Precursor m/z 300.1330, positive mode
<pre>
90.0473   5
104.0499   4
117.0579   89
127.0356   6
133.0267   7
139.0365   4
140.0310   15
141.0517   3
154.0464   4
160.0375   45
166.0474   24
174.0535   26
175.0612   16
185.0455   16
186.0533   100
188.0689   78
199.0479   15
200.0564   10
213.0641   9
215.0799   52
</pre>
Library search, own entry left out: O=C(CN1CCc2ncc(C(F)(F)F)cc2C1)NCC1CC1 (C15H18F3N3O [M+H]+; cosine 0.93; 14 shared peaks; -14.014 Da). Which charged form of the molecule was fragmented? [M+H]+. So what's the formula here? C14H16F3N3O. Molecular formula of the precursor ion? C14H17F3N3O+. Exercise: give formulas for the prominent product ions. 215.0799 C10H10F3N2+; 188.0689 C9H9F3N+; 186.0533 C9H7F3N+. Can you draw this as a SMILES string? C=CCNC(=O)CN1CCc2ncc(C(F)(F)F)cc2C1. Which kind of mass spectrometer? Bruker timsTOF Pro 2. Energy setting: 60 eV.
